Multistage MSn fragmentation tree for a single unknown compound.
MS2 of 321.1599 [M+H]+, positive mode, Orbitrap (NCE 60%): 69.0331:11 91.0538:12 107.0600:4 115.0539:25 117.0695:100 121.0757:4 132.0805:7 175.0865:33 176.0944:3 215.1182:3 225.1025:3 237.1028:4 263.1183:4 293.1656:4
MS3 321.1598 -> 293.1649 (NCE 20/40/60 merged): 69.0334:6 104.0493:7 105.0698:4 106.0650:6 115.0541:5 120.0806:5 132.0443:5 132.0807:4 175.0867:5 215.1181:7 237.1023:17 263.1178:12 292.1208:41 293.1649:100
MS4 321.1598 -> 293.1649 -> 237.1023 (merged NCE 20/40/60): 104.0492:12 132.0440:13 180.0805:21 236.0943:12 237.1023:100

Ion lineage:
C20H21N2O2+ -(CO)-> C19H21N2O+ -(C4H8)-> C15H13N2O+
FORMULA: C20H20N2O2
SMILES: O=C1CCCN1c1ccc(NC(=O)C2(c3ccccc3)CC2)cc1
